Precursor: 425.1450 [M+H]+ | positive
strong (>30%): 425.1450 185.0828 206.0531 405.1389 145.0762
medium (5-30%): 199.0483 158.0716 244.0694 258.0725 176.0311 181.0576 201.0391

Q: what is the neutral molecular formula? C20H15F3N8. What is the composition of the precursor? C20H16F3N8+. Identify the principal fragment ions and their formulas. 405.1389 C20H15F2N8+; 199.0483 C9H6F3N2+; 181.0576 C9H7F2N2+. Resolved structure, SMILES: Cn1cc2cc(C(F)(F)c3nnc4ccc(-c5cnn(C6CC6)c5)nn34)c(F)cc2n1. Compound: Bozitinib. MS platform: Orbitrap ID-X. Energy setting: NCE 15/20/60 merged.
